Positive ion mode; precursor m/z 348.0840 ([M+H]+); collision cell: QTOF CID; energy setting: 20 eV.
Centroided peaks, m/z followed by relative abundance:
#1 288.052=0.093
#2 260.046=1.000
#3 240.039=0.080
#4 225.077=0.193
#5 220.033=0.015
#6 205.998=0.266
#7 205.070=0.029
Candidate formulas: C13H13ClF3N5O (+1.9 ppm), C14H19FNO4PS (+3.1 ppm), C15H22ClNO2S2 (-3.8 ppm), C11H23FNO4PS2 (-6.6 ppm), C12H13N9S2 (+9.2 ppm); 95 CHNOPSFCl formulas within 10 ppm. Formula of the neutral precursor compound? C13H13ClF3N5O. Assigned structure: CC(C)(NC(N)=O)c1cn(-c2ccc(Cl)cc2C(F)(F)F)nn1.
